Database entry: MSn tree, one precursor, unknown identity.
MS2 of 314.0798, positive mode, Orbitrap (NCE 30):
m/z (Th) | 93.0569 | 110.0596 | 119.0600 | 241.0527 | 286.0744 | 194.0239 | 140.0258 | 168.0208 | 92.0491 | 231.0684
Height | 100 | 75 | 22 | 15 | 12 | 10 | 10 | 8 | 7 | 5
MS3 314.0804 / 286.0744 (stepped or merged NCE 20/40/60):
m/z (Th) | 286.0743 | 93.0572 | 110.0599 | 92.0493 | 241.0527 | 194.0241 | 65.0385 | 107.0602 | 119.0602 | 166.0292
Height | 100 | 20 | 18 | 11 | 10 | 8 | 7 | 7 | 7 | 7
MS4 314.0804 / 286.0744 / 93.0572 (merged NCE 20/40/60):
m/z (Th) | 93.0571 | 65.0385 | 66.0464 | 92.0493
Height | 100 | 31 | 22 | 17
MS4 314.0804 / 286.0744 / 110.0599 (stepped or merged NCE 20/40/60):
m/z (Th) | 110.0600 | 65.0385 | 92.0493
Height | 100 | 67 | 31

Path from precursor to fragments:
C15H13ClN5O+, minus N2 gives C15H13ClN3O+, minus C9H6ClN2O gives C6H7N+
What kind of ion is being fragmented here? [M+H]+. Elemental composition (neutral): C15H12ClN5O. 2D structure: O=C(NCc1ccccn1)c1cn(-c2cccc(Cl)c2)nn1.
